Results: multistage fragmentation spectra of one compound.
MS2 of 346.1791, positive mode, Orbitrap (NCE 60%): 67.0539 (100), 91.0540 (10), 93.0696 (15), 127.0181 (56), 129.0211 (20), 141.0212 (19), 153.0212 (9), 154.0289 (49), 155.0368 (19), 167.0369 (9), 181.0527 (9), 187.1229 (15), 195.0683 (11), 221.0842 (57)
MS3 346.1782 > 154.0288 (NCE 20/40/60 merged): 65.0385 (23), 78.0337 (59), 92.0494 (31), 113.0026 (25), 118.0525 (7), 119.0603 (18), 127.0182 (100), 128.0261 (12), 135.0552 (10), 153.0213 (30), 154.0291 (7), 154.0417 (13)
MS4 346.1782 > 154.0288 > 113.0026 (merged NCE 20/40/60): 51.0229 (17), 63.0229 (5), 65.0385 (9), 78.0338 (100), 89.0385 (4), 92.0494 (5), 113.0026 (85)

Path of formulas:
C18H25ClN5+ -(C11H18N3)-> C7H7ClN2+ -(C2H3N)-> C5H4ClN+
{"adduct": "[M+H]+", "formula": "C18H24ClN5", "smiles": "CC(C)(C)c1cn(C2CC3CCC(C2)N3c2ccncc2Cl)nn1"}
